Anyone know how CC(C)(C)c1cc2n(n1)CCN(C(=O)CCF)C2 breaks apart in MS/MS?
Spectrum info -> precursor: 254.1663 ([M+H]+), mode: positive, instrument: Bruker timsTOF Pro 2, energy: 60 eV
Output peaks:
164.1195 (2), 137.1084 (45), 136.1004 (4), 135.0920 (10, C8H11N2+), 122.0849 (100), 121.0771 (31), 107.0614 (68), 95.0606 (12, C5H7N2+), 94.0657 (5), 94.0534 (11), 93.0703 (9), 91.0550 (9), 81.0452 (19, C4H5N2+), 80.0500 (4, C5H6N+), 79.0547 (3), 77.0390 (30)
Collision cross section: 159.8
